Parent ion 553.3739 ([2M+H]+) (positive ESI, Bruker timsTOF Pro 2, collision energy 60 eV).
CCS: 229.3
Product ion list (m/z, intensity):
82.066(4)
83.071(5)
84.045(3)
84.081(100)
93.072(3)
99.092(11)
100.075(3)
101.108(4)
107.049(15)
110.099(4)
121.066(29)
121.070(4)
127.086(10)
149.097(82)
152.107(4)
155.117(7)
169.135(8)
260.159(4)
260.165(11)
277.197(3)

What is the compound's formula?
C16H24N2O2
Report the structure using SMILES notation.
c1ccc(C)c(OC(CC)C(=O)N2CCCC(N)C2)c1
